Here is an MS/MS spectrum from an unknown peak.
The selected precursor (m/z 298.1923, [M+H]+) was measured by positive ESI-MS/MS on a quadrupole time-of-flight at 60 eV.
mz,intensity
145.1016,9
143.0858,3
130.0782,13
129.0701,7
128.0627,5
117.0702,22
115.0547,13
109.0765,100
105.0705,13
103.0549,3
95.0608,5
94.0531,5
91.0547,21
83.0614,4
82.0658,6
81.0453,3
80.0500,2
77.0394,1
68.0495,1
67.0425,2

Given [M+H]+, one obtains M = 298.1923 - 1.0073 = 297.1850 Da.
At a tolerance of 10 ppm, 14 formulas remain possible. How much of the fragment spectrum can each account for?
C15H24FN3O2 -0.8 ppm, 90%
C18H23N3O +3.1 ppm, 100%
C11H20FN9 +8.3 ppm, 100%
Fragment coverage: C18H23N3O equals C11H20FN9. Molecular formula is C18H23N3O (+3.1 ppm, RDBE 9).
Fragment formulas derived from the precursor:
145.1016 C11H13+, loss of C7H11N3O
130.0782 C10H10+, loss of C8H14N3O
117.0702 C9H9+, loss of C9H15N3O
115.0547 C9H7+, loss of C9H17N3O
109.0765 C6H9N2+, loss of C12H15NO
105.0705 C8H9+, loss of C10H15N3O
91.0547 C7H7+, loss of C11H17N3O; benzyl/tropylium
Solution: N-(2-methyl-1,2,3,4-tetrahydronaphthalen-1-yl)-2-(1-methyl-1H-pyrazol-5-yl)propanamide (C18H23N3O), SMILES c1ccc2c(c1)C(NC(=O)C(C)c1ccnn1C)C(C)CC2.
